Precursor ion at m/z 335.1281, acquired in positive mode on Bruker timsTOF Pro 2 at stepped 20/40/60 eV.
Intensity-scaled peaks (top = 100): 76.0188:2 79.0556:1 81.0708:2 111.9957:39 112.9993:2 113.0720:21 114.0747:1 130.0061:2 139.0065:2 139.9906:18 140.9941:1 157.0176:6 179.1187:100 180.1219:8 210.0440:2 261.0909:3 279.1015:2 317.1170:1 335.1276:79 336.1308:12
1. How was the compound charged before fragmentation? [M+H]+
2. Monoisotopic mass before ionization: 334.1197
3. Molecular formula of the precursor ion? C16H20ClN4O2+
4. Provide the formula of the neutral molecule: C16H19ClN4O2
5. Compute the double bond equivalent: 9
6. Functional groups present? amide; pyridine; aryl chloride
7. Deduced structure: C(=O)(NC1CCC(Cc2nnc(CC)o2)C1)c1ncccc1Cl
